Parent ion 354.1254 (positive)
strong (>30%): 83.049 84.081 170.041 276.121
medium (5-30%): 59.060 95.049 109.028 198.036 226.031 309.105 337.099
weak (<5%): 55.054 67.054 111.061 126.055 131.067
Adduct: [M+H]+
Neutral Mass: 353.1187
Formula: C16H17F2N3O4
Fragments: 309.105 C15H15F2N2O3+; 226.031 C10H6F2NO3+; 198.036 C9H6F2NO2+; 170.041 C8H6F2NO+; 95.049 C6H7O+; 84.081 C5H10N+; 83.049 C5H7O+; 59.060 C2H7N2+
Smiles: NC(=O)C1(NC(=O)CN2C(=O)C(F)(F)Oc3ccccc32)CCCC1
Instrument: Orbitrap ID-X
Collision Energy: merged NCE 15/20/60
